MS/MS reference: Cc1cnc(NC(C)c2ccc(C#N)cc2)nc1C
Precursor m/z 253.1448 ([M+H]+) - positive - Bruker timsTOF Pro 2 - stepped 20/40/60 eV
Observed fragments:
[124.088, 100] "C6H10N3+"
[130.066, 47] "C9H8N+"
[253.145, 45] "C15H17N4+"
[103.055, 27] "C8H7+"
[107.061, 15] "C6H7N2+"
[77.040, 9] "C6H5+"
[80.051, 7]
[82.066, 4]
[104.050, 3] "C7H6N+"
